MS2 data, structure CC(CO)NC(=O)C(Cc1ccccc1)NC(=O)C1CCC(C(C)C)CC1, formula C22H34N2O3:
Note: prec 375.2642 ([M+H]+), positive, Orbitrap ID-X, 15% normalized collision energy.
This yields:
58.065 24 C3H8N+
76.075 892 C3H10NO+
120.080 299 C8H10N+
205.133 23 C12H17N2O+
272.201 367 C18H26NO+
300.196 999 C19H26NO2+
357.253 464 C22H33N2O2+
375.264 71 C22H35N2O3+
